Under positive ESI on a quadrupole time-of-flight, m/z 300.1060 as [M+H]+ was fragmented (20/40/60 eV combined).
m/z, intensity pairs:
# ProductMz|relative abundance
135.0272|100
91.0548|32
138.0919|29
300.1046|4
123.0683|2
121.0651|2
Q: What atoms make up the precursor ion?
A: C17H18NO2S+
Q: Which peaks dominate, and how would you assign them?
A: 138.0919 C8H12NO+, 135.0272 C8H7S+, 91.0548 C7H7+
Q: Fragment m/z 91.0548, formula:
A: C7H7+
Q: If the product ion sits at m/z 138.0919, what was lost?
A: C9H6OS
Q: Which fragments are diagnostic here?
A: 91.0548 = benzyl/tropylium
Q: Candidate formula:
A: C17H17NO2S
Q: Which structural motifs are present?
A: amide, phenol, thioether, benzene ring
Q: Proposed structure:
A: Cc1ccc(NC(=O)C2CSc3ccccc32)c(C)c1O
